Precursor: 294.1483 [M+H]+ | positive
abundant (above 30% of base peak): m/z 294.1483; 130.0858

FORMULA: C11H23N3O4S
FRAGMENTS: 130.0858 C6H12NO2+
SMILES: CCOCC(=O)NCCN1CCN(S(C)(=O)=O)CC1
INSTRUMENT: Orbitrap ID-X
COLLISION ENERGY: 20% (normalized)
